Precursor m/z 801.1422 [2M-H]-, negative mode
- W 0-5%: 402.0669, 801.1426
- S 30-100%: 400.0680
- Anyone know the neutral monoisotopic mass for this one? 401.0754
- Formula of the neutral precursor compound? C17H15ClF3N3O3
- Which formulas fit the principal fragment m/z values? 400.0680 C17H14ClF3N3O3-
- Which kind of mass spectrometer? Bruker timsTOF Pro 2
- Collision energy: 20 eV
- CCS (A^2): 260.3
